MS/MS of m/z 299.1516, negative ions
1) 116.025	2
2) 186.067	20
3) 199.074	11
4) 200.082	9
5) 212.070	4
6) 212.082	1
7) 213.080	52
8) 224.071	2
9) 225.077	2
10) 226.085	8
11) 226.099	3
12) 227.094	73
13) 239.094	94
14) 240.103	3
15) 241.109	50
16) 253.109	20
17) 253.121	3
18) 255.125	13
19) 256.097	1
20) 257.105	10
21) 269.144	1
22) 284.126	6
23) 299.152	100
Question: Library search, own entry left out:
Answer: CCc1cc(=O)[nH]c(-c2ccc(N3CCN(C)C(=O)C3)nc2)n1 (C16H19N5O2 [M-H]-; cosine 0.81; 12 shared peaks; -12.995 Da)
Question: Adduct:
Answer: [M-H]-
Question: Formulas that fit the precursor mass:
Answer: C16H20N4O2 (+0.8 ppm), C11H21ClN8 (+3.7 ppm), C15H24O6 (+5.3 ppm), C9H17FN10O (+6.0 ppm); 27 CHNOPSFCl formulas within 10 ppm
Question: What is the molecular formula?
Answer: C16H20N4O2
Question: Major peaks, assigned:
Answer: 257.105 C13H13N4O2-; 255.125 C14H15N4O-; 253.109 C14H13N4O-; 241.109 C13H13N4O-; 239.094 C13H11N4O-; 227.094 C12H11N4O-; 213.080 C11H9N4O-; 186.067 C10H8N3O-
Question: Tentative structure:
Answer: CCc1cc(=O)[nH]c(-c2ccc(N3CCOCC3C)nc2)n1
Question: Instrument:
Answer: Bruker timsTOF Pro 2
Question: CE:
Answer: 40 eV
Question: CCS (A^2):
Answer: 182.9
